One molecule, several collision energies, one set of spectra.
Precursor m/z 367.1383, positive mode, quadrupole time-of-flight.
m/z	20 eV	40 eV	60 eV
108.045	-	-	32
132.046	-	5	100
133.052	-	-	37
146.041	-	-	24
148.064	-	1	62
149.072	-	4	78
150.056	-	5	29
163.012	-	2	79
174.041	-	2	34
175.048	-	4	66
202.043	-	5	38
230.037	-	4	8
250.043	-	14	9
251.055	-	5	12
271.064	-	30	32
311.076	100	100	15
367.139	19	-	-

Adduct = [M+H]+
Formula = C17H17F3N4O2
Name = 1-tert-butyl-N-(2-methyl-1,3-benzoxazol-5-yl)-5-(trifluoromethyl)-1H-pyrazole-4-carboxamide
Smiles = Cc1nc2cc(NC(=O)c3cnn(C(C)(C)C)c3C(F)(F)F)ccc2o1
